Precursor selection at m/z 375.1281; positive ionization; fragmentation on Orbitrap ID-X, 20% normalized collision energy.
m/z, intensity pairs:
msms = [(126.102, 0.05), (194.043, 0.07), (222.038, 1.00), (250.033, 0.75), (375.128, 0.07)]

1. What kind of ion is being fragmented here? [M+H]+
2. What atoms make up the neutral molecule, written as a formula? C18H19FN4O2S
3. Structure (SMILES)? CCc1nn(C)cc1NC(=O)Cn1c(-c2ccc(F)cc2)c(C)sc1=O
